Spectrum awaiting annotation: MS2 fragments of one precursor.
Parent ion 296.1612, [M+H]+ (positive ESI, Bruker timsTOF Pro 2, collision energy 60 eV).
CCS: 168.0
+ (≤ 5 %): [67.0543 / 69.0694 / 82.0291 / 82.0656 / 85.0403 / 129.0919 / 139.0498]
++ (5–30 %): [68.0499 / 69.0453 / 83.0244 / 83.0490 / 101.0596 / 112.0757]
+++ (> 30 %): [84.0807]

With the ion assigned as [M+H]+, the free molecule has mass 296.1612 - 1.0073 = 295.1539.
Candidates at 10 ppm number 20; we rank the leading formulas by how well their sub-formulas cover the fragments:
C14H21N3O4 +2.4 ppm, 100%
C8H22N7O3P +5.9 ppm, 99%
C12H18FN7O -6.0 ppm, 99%
Chosen: C14H21N3O4. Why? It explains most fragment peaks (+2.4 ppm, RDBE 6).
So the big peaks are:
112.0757 C6H10NO+, loss of C8H12N2O3
101.0596 C5H9O2+, loss of C9H13N3O2
84.0807 C5H10N+, loss of C9H12N2O4; tetrahydropyridinium (piperidine type)
83.0244 C3H3N2O+, loss of C11H19NO3
69.0453 C3H5N2+, loss of C11H17NO4
Substructure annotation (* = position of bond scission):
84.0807 *C1CCCN(*)C1
83.0244 *c1nc(C)no1
Identified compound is ethyl 1-[3-(3-methyl-1,2,4-oxadiazol-5-yl)propanoyl]piperidine-3-carboxylate; C14H21N3O4; C(=O)(OCC)C1CCCN(C(=O)CCc2nc(C)no2)C1
